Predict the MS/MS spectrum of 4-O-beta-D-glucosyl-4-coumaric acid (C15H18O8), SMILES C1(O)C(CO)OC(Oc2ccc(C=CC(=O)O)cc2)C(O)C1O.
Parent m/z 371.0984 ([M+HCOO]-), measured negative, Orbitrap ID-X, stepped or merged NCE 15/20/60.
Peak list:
163.0399 (100), 119.0501 (94), 325.0909 (9), 44.9979 (7)
